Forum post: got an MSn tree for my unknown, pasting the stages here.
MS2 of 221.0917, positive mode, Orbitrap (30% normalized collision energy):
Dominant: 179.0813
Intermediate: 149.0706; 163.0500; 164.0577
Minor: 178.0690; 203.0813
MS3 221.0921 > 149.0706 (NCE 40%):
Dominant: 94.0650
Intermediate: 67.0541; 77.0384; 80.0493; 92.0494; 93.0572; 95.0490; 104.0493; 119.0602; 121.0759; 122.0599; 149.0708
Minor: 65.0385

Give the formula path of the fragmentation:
C11H13N2O3+ -(C3H4O2)-> C8H9N2O+
What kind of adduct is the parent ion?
[M+H]+
Molecular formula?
C11H12N2O3
Name:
1-methyl-4-oxo-2,3,4,5-tetrahydro-1H-1,5-benzodiazepine-7-carboxylic acid
Suggested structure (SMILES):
CN1CCC(=O)Nc2cc(C(=O)O)ccc21
